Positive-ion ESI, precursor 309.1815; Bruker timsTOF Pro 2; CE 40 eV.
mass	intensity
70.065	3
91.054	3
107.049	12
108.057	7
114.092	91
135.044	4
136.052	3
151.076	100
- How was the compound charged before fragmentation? [M+H]+
- Neutral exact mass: 308.1736
- Formula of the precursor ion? C16H25N2O4+
- Can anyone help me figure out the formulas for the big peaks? 151.076 C9H11O2+; 135.044 C8H7O2+; 114.092 C6H12NO+; 108.057 C7H8O+; 107.049 C7H7O+
- Peak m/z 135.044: C8H7O2+
- Interpret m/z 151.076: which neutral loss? C7H14N2O2
- What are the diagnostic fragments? 107.049 = hydroxybenzyl; 91.054 = benzyl/tropylium
- Empirical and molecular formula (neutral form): C16H24N2O4
- What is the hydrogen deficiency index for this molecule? 6
- Structural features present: amide; methoxy; tertiary amine; benzene ring; morpholine
- Structure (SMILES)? COc1ccc(CNC(=O)C(C)N2CCOCC2)cc1OC
